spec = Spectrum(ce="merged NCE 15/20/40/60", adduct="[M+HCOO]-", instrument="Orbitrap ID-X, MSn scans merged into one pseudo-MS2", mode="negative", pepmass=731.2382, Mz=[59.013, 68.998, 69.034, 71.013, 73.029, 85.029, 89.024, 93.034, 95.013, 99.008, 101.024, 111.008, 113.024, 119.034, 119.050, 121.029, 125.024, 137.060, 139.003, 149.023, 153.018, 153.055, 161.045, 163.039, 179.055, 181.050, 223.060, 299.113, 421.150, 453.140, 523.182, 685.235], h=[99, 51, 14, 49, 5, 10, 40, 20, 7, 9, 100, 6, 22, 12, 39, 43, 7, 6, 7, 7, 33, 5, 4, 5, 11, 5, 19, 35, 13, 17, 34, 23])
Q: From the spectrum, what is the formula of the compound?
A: C31H42O17
Q: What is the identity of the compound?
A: Nuezhenide
Q: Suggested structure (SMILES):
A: CC=C1C(OC2OC(CO)C(O)C(O)C2O)OC=C(C(=O)OC)C1CC(=O)OCC1OC(OCCc2ccc(O)cc2)C(O)C(O)C1O
Q: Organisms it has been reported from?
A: Ligustrum lucidum, Ligustrum japonicum, Syringa vulgaris, among others
